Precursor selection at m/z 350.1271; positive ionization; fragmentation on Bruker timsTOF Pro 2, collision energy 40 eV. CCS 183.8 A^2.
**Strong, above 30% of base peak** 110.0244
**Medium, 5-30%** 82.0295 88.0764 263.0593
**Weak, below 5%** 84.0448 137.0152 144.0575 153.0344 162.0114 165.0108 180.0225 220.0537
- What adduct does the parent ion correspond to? [M+H]+
- Write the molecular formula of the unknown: C17H20ClN3O3
- Structural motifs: amide; tertiary amine; benzene ring; morpholine; aryl chloride
- Annotated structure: Cc1cc(C(=O)NCC(c2cccc(Cl)c2)N2CCOCC2)on1
